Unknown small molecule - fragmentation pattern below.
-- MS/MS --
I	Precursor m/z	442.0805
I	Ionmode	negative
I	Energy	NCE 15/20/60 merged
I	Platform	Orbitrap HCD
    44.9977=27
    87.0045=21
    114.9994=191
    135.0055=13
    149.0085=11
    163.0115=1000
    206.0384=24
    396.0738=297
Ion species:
[M+HCOO]-
Mass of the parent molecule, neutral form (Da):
397.0820
Which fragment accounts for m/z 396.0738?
C16H13F3N5O2S-
Which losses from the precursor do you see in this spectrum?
CH2O2 (formic acid from the adduct) to 396.0738
Deduce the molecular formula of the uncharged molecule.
C16H14F3N5O2S
Connectivity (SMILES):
C(F)(F)(F)c1ccc(=O)n(CCNC(=O)c2cc(-c3cccs3)nn2C)n1
